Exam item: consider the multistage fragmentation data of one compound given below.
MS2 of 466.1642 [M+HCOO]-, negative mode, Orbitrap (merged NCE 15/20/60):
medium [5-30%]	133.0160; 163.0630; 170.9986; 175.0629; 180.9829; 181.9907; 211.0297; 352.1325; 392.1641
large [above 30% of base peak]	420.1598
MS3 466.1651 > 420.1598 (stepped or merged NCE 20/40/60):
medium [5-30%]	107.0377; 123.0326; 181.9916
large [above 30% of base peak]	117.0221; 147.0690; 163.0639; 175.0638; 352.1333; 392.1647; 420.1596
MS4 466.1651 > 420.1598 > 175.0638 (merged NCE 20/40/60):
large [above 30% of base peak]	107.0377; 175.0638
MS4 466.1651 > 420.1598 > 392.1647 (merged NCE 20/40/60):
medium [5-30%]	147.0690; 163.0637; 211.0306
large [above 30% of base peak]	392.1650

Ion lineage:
C21H28N3O7S- -(CH2O2)-> C20H26N3O5S- -(C10H17N2O3S)-> C10H9NO2-
C21H28N3O7S- -(CH2O2)-> C20H26N3O5S- -(CO)-> C19H26N3O4S-
formula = C20H27N3O5S
name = 2-ETHYL-6-{[4-(PYRROLIDINE-1-CARBONYL)PIPERIDIN-1-YL]SULFONYL}-3,4-DIHYDRO-2H-1,4-BENZOXAZIN-3-ONE
smiles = CCC1Oc2ccc(S(=O)(=O)N3CCC(C(=O)N4CCCC4)CC3)cc2NC1=O
